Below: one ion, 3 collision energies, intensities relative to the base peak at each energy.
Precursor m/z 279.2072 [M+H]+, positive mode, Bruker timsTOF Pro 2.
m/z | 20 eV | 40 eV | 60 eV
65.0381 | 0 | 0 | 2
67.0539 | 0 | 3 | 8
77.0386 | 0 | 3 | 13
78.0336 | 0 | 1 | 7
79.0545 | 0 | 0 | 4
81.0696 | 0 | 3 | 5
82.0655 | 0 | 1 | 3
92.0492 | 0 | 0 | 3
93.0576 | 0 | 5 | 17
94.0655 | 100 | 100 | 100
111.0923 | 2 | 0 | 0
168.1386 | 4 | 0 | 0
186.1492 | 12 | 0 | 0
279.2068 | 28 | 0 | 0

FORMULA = C16H26N2O2
SMILES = O=C(NCCc1ccc[nH]1)C(O)C1CCCCCCC1
